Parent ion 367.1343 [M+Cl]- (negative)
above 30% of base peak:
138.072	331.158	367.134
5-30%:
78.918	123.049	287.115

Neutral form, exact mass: 332.1649. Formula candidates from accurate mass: C17H21FN4O2 (+0.1 ppm), C8H23F2N8O2P (-0.2 ppm), C13H26F2O7 (+0.7 ppm), C11H27Cl2FN6 (-2.8 ppm), C12H21F5N4O (+4.1 ppm); 22 CHNOPSFCl formulas within 5 ppm. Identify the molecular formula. C17H21FN4O2. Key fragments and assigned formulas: 331.158 C17H20FN4O2-, 138.072 C8H9FN-, 123.049 C7H6FN-. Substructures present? urea, benzene ring, pyrazole, aryl fluoride. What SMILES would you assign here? CCc1ccc(NC(=O)Nc2cnn(CC3CCCO3)c2)cc1F. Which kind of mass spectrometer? Orbitrap ID-X, MSn scans merged into one pseudo-MS2. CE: merged NCE 15/20/40/60.
